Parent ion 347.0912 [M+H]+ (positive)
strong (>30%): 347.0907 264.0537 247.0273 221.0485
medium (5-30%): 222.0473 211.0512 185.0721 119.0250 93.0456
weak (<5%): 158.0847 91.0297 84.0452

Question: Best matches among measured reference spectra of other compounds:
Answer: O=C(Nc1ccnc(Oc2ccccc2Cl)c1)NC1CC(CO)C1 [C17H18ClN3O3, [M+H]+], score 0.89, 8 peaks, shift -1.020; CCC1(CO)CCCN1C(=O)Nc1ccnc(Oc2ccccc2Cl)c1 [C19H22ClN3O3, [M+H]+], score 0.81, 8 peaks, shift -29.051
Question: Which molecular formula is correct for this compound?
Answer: C16H15ClN4O3
Question: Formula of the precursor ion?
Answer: C16H16ClN4O3+
Question: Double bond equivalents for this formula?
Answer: 11
Question: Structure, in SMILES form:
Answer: O=C1CC(NC(=O)Nc2ccnc(Oc3ccccc3Cl)c2)CN1
Question: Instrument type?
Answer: Bruker timsTOF Pro 2
Question: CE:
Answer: stepped 20/40/60 eV
Question: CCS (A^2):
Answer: 184.7
